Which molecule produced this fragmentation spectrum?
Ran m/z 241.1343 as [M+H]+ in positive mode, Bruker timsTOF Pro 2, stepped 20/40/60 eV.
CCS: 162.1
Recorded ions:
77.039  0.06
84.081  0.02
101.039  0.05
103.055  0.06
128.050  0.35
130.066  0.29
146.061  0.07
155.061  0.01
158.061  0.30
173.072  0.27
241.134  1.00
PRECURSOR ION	C15H17N2O+
FRAGMENTS	158.061 C10H8NO+; 130.066 C9H8N+; 128.050 C9H6N+
FORMULA	C15H16N2O
GROUPS	amide; benzene ring; pyridine
SMILES	c1nc2ccccc2cc1C(=O)NC1CCCC1
